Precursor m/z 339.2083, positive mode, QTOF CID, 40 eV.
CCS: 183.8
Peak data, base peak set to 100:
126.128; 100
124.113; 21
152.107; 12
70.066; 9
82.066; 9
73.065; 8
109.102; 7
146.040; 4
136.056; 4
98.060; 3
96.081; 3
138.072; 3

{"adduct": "[M+H]+", "neutral_mass": "338.2006", "precursor_ion": "C18H28FN2O3+", "fragments": "152.107 C9H14NO+; 126.128 C8H16N+; 124.113 C8H14N+", "formula": "C18H27FN2O3", "groups": "methoxy; urea; benzene ring; morpholine; aryl fluoride", "smiles": "COC(CNC(=O)N1CC(C)(C)OC(C)(C)C1)c1ccc(F)cc1"}
